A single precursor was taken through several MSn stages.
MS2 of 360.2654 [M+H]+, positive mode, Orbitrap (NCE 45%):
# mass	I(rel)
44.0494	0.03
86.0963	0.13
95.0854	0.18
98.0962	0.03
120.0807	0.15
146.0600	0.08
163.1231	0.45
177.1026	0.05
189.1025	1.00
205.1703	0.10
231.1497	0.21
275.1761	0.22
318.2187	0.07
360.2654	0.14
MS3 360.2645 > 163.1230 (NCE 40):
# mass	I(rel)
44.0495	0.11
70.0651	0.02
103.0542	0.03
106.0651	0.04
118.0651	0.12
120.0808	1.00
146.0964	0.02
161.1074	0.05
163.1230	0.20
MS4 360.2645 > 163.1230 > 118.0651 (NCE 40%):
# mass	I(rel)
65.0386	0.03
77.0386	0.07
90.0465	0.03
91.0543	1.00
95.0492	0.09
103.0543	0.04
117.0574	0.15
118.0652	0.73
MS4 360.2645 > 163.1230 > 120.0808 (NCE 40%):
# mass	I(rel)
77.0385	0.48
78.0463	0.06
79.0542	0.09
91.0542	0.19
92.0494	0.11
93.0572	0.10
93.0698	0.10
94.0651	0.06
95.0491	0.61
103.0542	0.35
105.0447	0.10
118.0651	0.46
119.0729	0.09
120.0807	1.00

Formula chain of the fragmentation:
C21H34N3O2+ -(C11H19NO2)-> C10H15N2+ -(C2H7N)-> C8H8N+
C21H34N3O2+ -(C11H19NO2)-> C10H15N2+ -(C2H5N)-> C8H10N+
{"formula": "C21H33N3O2", "smiles": "CC(C)N1CCN(c2ccc(C(=O)NCC3CCCCC3O)cc2)CC1"}
